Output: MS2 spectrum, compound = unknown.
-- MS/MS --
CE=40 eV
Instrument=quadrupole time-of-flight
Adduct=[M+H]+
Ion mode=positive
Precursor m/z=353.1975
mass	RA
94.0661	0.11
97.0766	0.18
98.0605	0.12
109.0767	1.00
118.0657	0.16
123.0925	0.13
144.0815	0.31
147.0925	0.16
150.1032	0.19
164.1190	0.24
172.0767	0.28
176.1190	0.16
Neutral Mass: 352.1899
Precursor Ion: C20H25N4O2+
Fragments: 172.0767 C11H10NO+, 164.1190 C9H14N3+, 150.1032 C8H12N3+, 144.0815 C10H10N+, 109.0767 C6H9N2+
Formula: C20H24N4O2
Rdbe: 11
Groups: secondary amine; benzene ring; pyrazole
Smiles: Cc1ccc(-c2cc(CNC3CCOC3c3cnn(C)c3C)on2)cc1
